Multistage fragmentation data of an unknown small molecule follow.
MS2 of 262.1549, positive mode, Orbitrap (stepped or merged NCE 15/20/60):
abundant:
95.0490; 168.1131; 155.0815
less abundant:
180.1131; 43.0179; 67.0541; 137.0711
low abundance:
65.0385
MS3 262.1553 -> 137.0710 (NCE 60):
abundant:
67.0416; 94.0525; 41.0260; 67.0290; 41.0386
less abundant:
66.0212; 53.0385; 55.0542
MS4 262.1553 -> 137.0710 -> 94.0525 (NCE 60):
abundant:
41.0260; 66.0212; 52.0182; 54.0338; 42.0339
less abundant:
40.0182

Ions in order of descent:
C14H20N3O2+ -(C7H11NO)-> C7H9N2O+ -(C2H3O)-> C5H6N2+
Which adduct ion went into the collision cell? [M+H]+. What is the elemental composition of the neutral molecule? C14H19N3O2. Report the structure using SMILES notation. Cc1ccc(CN(C)C(=O)c2cc(C(C)C)[nH]n2)o1.
